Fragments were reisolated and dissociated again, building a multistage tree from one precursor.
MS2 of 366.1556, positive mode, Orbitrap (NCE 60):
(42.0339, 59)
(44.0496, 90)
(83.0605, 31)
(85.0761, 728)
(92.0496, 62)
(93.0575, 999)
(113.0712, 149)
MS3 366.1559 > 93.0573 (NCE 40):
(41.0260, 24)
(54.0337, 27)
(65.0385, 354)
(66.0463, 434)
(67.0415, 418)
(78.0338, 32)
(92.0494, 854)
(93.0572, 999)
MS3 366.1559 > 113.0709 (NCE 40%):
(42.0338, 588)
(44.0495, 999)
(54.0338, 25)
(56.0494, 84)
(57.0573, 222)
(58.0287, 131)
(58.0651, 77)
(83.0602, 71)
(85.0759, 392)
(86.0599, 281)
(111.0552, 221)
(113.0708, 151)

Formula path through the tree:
C19H20N5O3+ -(C13H13N4O3)-> C6H7N+
C19H20N5O3+ -(C14H11N3O2)-> C5H9N2O+
{"adduct": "[M+H]+", "formula": "C19H19N5O3", "smiles": "CN1CC(c2nc(-c3cccc(OCc4cccnc4)c3)no2)NCC1=O"}
